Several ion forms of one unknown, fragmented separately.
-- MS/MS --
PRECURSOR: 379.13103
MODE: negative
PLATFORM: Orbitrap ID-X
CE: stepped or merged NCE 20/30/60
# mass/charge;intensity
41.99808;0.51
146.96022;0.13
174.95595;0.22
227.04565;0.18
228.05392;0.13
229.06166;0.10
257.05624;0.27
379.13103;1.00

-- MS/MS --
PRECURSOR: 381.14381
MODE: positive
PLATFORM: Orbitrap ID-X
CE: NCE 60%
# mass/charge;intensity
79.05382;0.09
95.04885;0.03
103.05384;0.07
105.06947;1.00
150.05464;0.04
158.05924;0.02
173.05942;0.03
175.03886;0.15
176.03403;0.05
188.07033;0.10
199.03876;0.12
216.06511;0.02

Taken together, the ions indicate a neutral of 380.1383 from 379.13103 as [M-H]-, 380.1365 from 381.14381 as [M+H]+.
formula	C21H20N2O5
fragments	from the [M-H]- precursor, 257.05624 C13H9N2O4-, 229.06166 C12H9N2O3-, 228.05392 C12H8N2O3-, 227.04565 C12H7N2O3-, 41.99808 CNO-
smiles	CC1=C(C(=O)OCCc2ccccc2)C(c2ccc3c(c2)OCO3)NC(=O)N1
